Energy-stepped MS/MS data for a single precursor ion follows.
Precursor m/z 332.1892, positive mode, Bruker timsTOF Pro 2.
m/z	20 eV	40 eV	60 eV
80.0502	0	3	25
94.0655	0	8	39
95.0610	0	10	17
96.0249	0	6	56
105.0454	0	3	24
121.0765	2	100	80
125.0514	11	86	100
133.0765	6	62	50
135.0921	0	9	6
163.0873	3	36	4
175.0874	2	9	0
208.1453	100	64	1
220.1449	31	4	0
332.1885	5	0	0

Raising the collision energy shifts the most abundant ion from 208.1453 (C11H18N3O+) to 125.0514 (C6H6FN2+).
1. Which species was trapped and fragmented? [M+H]+
2. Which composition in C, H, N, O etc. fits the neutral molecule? C17H22FN5O
3. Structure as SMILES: c1cnc(NCC2CCC(=O)N(CC)C2c2cnn(C)c2)c(F)c1
